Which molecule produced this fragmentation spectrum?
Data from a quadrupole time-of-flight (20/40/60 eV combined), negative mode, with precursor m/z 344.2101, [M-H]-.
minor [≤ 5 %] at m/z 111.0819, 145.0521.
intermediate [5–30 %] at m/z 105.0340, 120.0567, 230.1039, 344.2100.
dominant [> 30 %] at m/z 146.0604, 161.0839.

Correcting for [M-H]-, the parent compound comes out at 344.2101 + 1.0073 = 345.2174 Da.
Taking C18H27N5O2 from the 18 candidates at 10 ppm (+2.6 ppm error, RDBE 8).
Identify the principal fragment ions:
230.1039 C11H12N5O-, loss of C7H14O
161.0839 C8H9N4-, loss of C10H17NO2
111.0819 C7H11O-, loss of C11H15N5O
The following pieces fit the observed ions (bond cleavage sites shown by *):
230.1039 *CCNC(=O)Nc1cnc2c(c1)c(C)nn2C
161.0839 *Nc1cnc2c(c1)c(C)nn2C
111.0819 *OC1CCCCC1C
Candidate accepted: Cn1nc(C)c2cc(NC(=O)NCCOC3CCCCC3C)cnc21, C18H27N5O2.
